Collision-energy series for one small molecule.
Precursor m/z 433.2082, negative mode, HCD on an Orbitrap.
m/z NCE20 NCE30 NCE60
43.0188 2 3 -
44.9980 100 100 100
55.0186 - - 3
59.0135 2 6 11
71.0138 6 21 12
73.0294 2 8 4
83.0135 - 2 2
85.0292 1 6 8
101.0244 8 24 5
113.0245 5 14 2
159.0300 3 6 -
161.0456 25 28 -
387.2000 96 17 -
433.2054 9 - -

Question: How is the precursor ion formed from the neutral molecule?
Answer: [M+HCOO]-
Question: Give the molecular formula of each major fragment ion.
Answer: 161.0456 C6H9O5-; 113.0245 C5H5O3-; 101.0244 C4H5O3-; 71.0138 C3H3O2-; 59.0135 C2H3O2-; 44.9980 CHO2-
Question: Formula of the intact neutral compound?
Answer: C19H32O8
Question: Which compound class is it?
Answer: Lipids and lipid-like molecules > Prenol lipids > Terpene glycosides
Question: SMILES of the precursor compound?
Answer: C(CC(C)=O)C1=C(C)C(OC2OC(CO)C(O)C(O)C2O)C(O)CC1(C)C
